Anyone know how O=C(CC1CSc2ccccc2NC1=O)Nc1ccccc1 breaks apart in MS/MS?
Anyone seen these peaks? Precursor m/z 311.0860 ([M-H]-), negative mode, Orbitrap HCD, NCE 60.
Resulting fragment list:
# M/Z	norm. int.
92.0500	12
124.0220	100
134.0064	16
186.0553	4
